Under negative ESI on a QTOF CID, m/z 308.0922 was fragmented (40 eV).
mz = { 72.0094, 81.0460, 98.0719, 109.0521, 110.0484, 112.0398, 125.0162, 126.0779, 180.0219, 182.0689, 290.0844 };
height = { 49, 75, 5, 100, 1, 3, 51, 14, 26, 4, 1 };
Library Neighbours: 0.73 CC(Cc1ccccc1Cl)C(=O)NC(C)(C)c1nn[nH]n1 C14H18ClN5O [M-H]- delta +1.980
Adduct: [M-H]-
Candidate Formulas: C13H16ClN5O2 (+0.7 ppm), C13H15F4NO3 (+2.2 ppm), C12H20ClNO6 (+5.1 ppm), C15H16FNO5 (-5.7 ppm); 47 CHNOPSFCl formulas within 10 ppm
Formula: C13H16ClN5O2
Fragments: 182.0689 C6H8N5O2-, 180.0219 C9H7ClNO-, 126.0779 C4H8N5-, 125.0162 C7H6Cl-, 109.0521 C4H5N4-, 72.0094 C2H2NO2-
Smiles: CC(C)(NC(=O)C(O)Cc1ccccc1Cl)c1nnn[nH]1
